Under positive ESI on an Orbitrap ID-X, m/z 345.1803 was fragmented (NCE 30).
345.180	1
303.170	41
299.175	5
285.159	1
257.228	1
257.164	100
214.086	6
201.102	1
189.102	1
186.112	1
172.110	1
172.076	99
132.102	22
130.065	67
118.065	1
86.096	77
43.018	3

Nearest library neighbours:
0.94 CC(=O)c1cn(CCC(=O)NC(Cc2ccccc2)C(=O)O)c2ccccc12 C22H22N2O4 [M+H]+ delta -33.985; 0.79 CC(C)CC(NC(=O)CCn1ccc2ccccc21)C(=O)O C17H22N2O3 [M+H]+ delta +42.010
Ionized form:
[M+H]+
Formula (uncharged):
C19H24N2O4
Parent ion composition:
C19H25N2O4+
SMILES:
CC(=O)c1cn(CCC(=O)NC(CC(C)C)C(=O)O)c2ccccc12
